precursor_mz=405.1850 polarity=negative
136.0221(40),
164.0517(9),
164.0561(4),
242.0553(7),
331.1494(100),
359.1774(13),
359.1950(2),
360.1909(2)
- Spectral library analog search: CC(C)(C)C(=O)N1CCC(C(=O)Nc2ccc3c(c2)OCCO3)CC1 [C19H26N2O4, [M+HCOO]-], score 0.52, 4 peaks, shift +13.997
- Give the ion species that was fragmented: [M+HCOO]-
- What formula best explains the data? C20H28N2O2S
- Which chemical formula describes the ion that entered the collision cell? C21H29N2O4S-
- SMILES: CC(C)(C)C(=O)N1CCC(C(=O)NC2CCSc3ccccc32)CC1
- MS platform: Bruker timsTOF Pro 2
- CE: 40 eV
- Collision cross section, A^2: 206.2
